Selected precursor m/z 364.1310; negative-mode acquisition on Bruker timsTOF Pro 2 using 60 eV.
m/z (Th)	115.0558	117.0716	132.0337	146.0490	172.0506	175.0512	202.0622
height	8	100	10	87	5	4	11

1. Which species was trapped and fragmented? [M-H]-
2. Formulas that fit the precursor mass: C20H19N3O4 (+2.0 ppm), C18H16FN7O (-4.8 ppm), C17H20F5NO2 (-8.6 ppm), C17H29Cl2NOS (+9.8 ppm); 88 CHNOPSFCl formulas within 10 ppm
3. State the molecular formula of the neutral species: C20H19N3O4
4. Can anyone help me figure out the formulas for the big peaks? 202.0622 C10H8N3O2-; 175.0512 C9H7N2O2-; 172.0506 C9H6N3O-; 146.0490 C8H6N2O-; 132.0337 C7H4N2O-; 117.0716 C9H9-; 115.0558 C9H7-
5. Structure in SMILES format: Cn1c(=O)[nH]c2ccc(C(=O)N3CC(C(=O)O)C(c4ccccc4)C3)cc21
